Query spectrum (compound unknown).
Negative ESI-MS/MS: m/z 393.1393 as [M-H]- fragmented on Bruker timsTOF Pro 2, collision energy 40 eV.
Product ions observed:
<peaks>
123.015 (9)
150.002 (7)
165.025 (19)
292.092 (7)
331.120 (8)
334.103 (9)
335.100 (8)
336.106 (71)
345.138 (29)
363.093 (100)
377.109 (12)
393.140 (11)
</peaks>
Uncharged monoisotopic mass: 394.1463
Which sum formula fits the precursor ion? C21H21N4O2S-
Interpreted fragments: 377.109 C20H17N4O2S-; 363.093 C19H15N4O2S-; 335.100 C18H15N4OS-; 334.103 C19H16N3OS-; 331.120 C19H15N4O2-; 292.092 C17H14N3S-
Assignment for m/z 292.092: C17H14N3S-
Proposed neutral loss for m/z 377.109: CH4
What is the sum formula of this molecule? C21H22N4O2S
Calculate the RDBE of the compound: 13
Which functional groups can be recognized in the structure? amide, thioether, benzene ring, pyrazole
SMILES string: CSc1cc(C(=O)Nc2cc(-c3ccccc3C)nn2C)ccc1NC(C)=O
